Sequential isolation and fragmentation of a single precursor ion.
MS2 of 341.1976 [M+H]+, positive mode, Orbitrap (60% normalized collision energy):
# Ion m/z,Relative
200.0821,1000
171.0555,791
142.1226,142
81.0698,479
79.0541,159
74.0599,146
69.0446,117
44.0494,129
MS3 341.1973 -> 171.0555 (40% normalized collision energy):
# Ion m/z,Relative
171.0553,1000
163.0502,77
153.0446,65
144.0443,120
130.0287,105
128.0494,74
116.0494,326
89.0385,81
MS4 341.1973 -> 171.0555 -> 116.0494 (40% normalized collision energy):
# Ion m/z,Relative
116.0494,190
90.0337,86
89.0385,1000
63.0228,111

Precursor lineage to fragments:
C19H25N4O2+ -(C9H18N2O)-> C10H7N2O+ -(C2HNO)-> C8H6N+
So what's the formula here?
C19H24N4O2
Structure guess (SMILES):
C1CCCC12CN(C(=O)Nc1cn(C)nc1-c1ccccc1)CCO2
Which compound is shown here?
N-(1-methyl-3-phenyl-1H-pyrazol-4-yl)-6-oxa-9-azaspiro[4.5]decane-9-carboxamide
